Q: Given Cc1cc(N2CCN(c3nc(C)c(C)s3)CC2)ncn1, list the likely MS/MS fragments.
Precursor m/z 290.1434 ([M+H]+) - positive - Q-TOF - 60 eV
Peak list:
66.0337: 38 [C4H4N+]; 82.0530: 22 [C4H6N2+]; 85.0091: 11; 87.0266: 12; 92.0495: 68; 95.0612: 13 [C5H7N2+]
101.0149: 16 [C6HN2+]; 108.0685: 38; 109.0769: 100; 114.0367: 19 [C5H8NS+]; 136.0887: 30; 139.0332: 22 [C6H7N2S+]
153.0470: 36 [C7H9N2S+]; 154.0456: 11; 155.0623: 28; 181.0794: 41 [C9H13N2S+]
CCS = 174.3
